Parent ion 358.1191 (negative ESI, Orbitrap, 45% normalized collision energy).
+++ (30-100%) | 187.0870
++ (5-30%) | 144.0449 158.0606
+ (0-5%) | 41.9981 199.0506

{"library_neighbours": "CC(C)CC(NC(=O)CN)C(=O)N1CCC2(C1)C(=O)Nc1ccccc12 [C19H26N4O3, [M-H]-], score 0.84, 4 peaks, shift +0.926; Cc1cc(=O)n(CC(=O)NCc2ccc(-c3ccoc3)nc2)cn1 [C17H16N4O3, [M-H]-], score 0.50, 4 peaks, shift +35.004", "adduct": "[M-H]-", "formula": "C21H17N3O3", "smiles": "O=C(c1c[nH]c(=O)c2ccccc12)N1CCC2(C1)C(=O)Nc1ccccc12"}
